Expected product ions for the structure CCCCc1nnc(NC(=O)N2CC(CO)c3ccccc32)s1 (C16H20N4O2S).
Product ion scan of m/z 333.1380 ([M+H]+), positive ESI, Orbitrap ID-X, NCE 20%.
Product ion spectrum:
strong (>30%): 150.091 [C9H12NO+] 184.054 [C7H10N3OS+]
medium (5-30%): 132.081 [C9H10N+] 148.076 [C9H10NO+] 176.071 [C10H10NO2+] 333.138 [C16H21N4O2S+]
weak (<5%): 158.074 [C6H12N3S+] 194.081
